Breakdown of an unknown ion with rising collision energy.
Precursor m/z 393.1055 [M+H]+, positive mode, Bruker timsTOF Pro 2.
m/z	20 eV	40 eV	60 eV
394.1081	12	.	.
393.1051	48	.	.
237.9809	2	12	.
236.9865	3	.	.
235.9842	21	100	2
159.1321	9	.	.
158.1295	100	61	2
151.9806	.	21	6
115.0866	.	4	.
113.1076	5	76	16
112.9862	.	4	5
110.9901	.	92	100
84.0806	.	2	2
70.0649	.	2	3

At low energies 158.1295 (C7H16N3O+) dominates the spectrum; 110.9901 (C5H3OS+) does so at high energies.
{"fragments": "235.9842 C10H6NO2S2+, 158.1295 C7H16N3O+, 151.9806 C6H2NO2S+, 113.1076 C6H13N2+, 110.9901 C5H3OS+", "formula": "C17H20N4O3S2", "smiles": "NC(=O)CN1CCCN(C(=O)c2ccsc2NC(=O)c2cccs2)CC1"}
